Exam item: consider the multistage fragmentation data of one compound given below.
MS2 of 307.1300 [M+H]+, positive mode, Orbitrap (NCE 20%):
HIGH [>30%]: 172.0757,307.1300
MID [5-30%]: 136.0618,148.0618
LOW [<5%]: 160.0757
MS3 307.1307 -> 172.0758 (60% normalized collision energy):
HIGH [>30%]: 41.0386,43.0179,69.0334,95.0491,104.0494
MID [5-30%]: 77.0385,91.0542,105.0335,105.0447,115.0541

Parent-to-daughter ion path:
C16H15N6O+ -(C5H5N5)-> C11H10NO+
Formula	C16H14N6O
Smiles	c1ccc(-c2nc(CCNc3ncnc4[nH]ncc34)co2)cc1
